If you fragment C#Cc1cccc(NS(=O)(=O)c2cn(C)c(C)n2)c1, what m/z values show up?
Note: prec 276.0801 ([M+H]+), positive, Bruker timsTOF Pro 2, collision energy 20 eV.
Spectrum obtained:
large:
159.0229,276.0813 [C13H14N3O2S+]
medium:
97.0766 [C5H9N2+],117.0579 [C8H7N+],171.0927,177.0336,212.1185
small:
95.0609 [C5H7N2+],111.0558,115.0326 [C4H7N2S+],228.1135,259.0781
